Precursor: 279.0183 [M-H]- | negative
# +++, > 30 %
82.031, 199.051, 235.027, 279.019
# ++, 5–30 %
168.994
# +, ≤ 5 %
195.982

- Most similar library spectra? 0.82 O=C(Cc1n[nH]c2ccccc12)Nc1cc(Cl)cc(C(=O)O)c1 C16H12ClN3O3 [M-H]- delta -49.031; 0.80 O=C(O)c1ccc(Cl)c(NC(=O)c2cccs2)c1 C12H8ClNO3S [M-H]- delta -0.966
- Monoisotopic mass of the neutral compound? 280.0251
- What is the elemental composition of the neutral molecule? C12H9ClN2O4
- Label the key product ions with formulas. 235.027 C11H8ClN2O2-, 199.051 C11H7N2O2-, 82.031 C4H4NO-
- List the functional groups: carboxylic acid; amide; benzene ring; aryl chloride
- Structure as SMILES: Cc1cc(C(=O)Nc2cc(Cl)cc(C(=O)O)c2)no1
- Instrument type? Bruker timsTOF Pro 2
- CE: 20 eV
- Collision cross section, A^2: 168.7
